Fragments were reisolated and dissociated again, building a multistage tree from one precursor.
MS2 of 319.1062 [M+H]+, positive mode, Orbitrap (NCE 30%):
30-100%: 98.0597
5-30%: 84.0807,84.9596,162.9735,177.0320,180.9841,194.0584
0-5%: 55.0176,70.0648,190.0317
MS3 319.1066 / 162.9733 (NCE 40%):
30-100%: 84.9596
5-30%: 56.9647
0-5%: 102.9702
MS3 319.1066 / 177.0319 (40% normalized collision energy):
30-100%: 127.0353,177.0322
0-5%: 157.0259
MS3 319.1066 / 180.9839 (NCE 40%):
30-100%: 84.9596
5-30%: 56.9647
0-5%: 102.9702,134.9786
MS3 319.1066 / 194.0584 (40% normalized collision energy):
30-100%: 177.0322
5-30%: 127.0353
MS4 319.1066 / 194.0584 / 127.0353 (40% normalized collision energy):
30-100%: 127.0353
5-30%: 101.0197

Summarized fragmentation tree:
C14H15F4N2O2+, minus C6H10N2O2 gives C8H5F4+
C14H15F4N2O2+, minus C6H7NO2 gives C8H8F4N+, minus CH3F2N gives C7H5F2+
formula: C14H14F4N2O2
smiles: O=C1CCCC(C(=O)NCc2ccc(F)cc2C(F)(F)F)N1
